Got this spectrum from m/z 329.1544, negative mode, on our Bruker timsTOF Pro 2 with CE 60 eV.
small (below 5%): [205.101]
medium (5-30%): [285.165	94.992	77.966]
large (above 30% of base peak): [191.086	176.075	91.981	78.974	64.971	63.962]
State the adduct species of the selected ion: [M-H]-. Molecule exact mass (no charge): 330.1613. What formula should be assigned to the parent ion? C15H25N2O4S-. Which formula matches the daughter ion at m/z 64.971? HO2S-. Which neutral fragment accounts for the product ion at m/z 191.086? C8H10O2. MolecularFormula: C15H26N2O4S. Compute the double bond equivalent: 4. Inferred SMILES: C1CN(S(=O)(=O)N2CC(C(=O)O)C(C3CC3)C2)CCC1CC.
